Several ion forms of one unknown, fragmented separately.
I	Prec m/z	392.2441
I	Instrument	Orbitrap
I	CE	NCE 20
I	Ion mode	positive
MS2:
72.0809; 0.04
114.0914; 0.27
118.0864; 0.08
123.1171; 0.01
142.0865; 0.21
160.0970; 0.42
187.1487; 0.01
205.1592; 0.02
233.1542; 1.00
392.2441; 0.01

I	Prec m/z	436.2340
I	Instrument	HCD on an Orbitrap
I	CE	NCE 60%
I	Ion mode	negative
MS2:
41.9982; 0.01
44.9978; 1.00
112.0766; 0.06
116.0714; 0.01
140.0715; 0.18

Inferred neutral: 391.2368 from 392.2441 as [M+H]+, 391.2358 from 436.2340 as [M+HCOO]-
Q: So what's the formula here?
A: C22H33NO5
Q: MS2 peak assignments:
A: from the [M+H]+ precursor, 233.1542 C15H21O2+; 160.0970 C7H14NO3+; 142.0865 C7H12NO2+; 118.0864 C5H12NO2+; 114.0914 C6H12NO+
Q: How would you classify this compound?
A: Organoheterocyclic compounds > Naphthofurans
Q: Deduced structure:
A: CC(=O)NC(C(=O)OC1CCC(C)(C)C2CC=C3C(=O)OCC3C12C)C(C)C
Q: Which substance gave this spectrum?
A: Berkedrimane A
